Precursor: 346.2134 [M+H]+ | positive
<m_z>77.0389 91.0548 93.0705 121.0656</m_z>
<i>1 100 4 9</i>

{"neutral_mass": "345.2052", "formula": "C19H27N3O3", "fragments": "121.0656 C8H9O+; 93.0705 C7H9+; 91.0548 C7H7+", "diagnostic_ions": "91.0548 = benzyl/tropylium", "smiles": "C1(c2ccnn2C)OCCC1CN(CCO)Cc1ccccc1OC", "instrument": "Bruker timsTOF Pro 2", "collision_energy": "60 eV", "ccs": "176.8"}
